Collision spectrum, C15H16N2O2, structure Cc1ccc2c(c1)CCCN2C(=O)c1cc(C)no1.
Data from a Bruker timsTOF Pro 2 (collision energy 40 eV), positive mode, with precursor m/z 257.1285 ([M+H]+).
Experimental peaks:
82.029 = 100.0
146.061 = 57.8
132.082 = 55.4
146.097 = 35.8
147.104 = 25.1
131.073 = 23.4
117.057 = 16.1
130.067 = 10.4
142.066 = 9.2
156.082 = 8.1
160.076 = 8.1
91.054 = 8.0
CCS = 156.8
